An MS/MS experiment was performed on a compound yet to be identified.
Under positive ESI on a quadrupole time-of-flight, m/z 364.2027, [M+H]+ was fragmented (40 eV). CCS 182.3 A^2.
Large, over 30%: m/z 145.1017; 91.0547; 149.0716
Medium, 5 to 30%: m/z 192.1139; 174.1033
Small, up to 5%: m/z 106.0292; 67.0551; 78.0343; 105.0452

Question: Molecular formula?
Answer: C22H25N3O2
Question: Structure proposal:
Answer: O=C(c1ccccn1)N1CCN(C(=O)C2(c3ccccc3)CCCC2)CC1
